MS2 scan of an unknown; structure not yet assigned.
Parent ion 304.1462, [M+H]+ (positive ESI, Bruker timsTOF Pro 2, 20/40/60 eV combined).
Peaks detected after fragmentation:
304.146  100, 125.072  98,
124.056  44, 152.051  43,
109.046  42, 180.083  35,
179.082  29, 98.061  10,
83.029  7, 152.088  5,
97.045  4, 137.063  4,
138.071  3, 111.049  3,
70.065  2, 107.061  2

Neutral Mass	303.1383
Precursor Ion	C16H19FN3O2+
Fragments	152.051 C8H7FNO+, 124.056 C7H7FN+, 109.046 C7H6F+
Diagnostic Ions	109.046 = fluorobenzyl
Formula	C16H18FN3O2
Rdbe	9
Groups	amide; benzene ring; pyrimidine; aryl fluoride
Smiles	Cc1ccc(F)cc1NC(=O)CCn1cnc(C)c(C)c1=O
